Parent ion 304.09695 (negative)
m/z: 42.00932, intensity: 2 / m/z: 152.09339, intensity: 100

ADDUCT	[M-H]-
NEUTRAL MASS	305.1043
FORMULA	C14H16ClN5O
GROUPS	amide; benzene ring; piperidine; aryl chloride
SMILES	O=C(Cc1cccc(Cl)c1)N1CCCC(c2nn[nH]n2)C1
INSTRUMENT	Orbitrap ID-X
COLLISION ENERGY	30% (normalized)
